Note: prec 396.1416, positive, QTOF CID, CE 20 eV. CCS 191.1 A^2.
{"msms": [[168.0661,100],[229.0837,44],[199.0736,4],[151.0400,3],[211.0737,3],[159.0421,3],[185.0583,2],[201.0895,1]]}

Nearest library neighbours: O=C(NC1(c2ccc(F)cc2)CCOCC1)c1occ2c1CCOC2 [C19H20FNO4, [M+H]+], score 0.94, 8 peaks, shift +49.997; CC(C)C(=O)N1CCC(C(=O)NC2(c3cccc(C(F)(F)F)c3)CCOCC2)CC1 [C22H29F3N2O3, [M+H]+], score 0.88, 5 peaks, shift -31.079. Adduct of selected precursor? [M+H]+. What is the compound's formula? C20H20F3NO4. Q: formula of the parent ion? C20H21F3NO4+. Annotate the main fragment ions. 229.0837 C12H12F3O+, 211.0737 C12H10F3+, 199.0736 C11H10F3+, 168.0661 C8H10NO3+, 159.0421 C8H6F3+. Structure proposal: O=C(NC1(c2cccc(C(F)(F)F)c2)CCOCC1)c1occ2c1CCOC2.
